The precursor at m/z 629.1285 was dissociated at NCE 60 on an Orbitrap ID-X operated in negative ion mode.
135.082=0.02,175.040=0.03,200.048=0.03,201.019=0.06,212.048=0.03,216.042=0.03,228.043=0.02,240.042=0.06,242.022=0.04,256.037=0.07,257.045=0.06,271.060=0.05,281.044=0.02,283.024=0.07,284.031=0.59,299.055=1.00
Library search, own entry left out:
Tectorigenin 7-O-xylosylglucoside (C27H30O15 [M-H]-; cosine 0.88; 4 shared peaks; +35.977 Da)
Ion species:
[M+Cl]-
Chemical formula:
C27H30O15
Class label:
Phenylpropanoids and polyketides > Coumarins and derivatives > Coumarin glycosides
Which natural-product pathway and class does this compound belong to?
Shikimates and Phenylpropanoids; Coumarins; Simple coumarins
Give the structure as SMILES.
COc1cc(OC2OC(COC3OCC(O)(CO)C3O)C(O)C(O)C2O)c2c(-c3ccc(O)c(O)c3)cc(=O)oc2c1
Which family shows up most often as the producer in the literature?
Rubiaceae
